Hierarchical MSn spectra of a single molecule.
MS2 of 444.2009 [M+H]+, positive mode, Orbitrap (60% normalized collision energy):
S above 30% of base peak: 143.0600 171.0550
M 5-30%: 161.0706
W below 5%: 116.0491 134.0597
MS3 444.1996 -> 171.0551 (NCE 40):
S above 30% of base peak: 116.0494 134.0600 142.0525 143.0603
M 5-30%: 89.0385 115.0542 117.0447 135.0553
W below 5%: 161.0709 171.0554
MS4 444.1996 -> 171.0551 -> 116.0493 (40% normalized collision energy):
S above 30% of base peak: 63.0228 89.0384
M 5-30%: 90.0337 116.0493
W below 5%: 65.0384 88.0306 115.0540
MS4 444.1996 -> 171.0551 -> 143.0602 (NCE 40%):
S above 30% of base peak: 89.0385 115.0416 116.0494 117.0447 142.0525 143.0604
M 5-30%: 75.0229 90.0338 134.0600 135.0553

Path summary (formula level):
C23H25F3N5O+ -(C13H18F3N3)-> C10H7N2O+ -(C2HNO)-> C8H6N+
C23H25F3N5O+ -(C13H18F3N3)-> C10H7N2O+ -(CO)-> C9H7N2+
Provide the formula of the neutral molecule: C23H24F3N5O
Structure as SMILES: CN(CC1CCN(C(=O)c2cccc(-n3cccn3)c2)CC1)c1cc(C(F)(F)F)ccn1
